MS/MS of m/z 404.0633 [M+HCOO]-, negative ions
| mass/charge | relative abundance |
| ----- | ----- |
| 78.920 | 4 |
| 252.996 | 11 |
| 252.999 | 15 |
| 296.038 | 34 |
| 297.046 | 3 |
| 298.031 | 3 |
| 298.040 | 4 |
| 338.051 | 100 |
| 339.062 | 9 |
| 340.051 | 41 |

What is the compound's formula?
C14H19BrFN3O2
Give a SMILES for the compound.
CC(=O)NCCNC(=O)CN(C)Cc1cc(Br)ccc1F
What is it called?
2-{[(5-bromo-2-fluorophenyl)methyl](methyl)amino}-N-(2-acetamidoethyl)acetamide
Instrument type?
Bruker timsTOF Pro 2
Energy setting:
20 eV
Collision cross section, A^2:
187.3
